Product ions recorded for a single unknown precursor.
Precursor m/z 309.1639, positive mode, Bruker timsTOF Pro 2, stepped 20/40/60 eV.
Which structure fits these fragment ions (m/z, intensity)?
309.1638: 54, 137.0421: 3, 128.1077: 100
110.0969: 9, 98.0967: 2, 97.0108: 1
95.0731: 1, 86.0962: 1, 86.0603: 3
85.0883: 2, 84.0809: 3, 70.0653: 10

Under [M+H]+, neutral M equals 309.1639 - 1.0073 = 308.1566 Da.
Of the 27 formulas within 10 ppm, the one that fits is C16H24N2O2S (+2.5 ppm, RDBE 6).
Explained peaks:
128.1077 C7H14NO+, loss of C9H11NOS
110.0969 C7H12N+, loss of C9H13NO2S
84.0809 C5H10N+, loss of C11H15NO2S
70.0653 C4H8N+, loss of C12H17NO2S; pyrrolinium (proline/pyrrolidine immonium)
Substructure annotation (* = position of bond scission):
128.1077 *CN1CC(C)OC(C)C1
70.0653 *C1CCCN1*
These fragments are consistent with 2-(2,6-dimethylmorpholin-4-yl)-1-[2-(thiophen-2-yl)pyrrolidin-1-yl]ethan-1-one, C16H24N2O2S (CC1CN(CC(=O)N2CCCC2c2cccs2)CC(C)O1).
